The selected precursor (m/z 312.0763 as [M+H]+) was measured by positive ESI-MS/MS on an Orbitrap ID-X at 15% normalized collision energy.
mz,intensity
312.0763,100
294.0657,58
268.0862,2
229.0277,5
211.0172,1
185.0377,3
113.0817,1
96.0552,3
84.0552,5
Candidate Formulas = C16H13ClF3N (+0.5 ppm), C11H13N5O4S (+0.6 ppm), C7H17F3N3O3PS (+3.2 ppm); 31 CHNOPSFCl formulas within 5 ppm
Formula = C11H13N5O4S
Fragments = 294.0657 C11H12N5O3S+, 229.0277 C8H9N2O4S+, 84.0552 C3H6N3+
Smiles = n1cc(S(=O)(=O)NCc2nncn2C)cc(C(=O)O)c1C
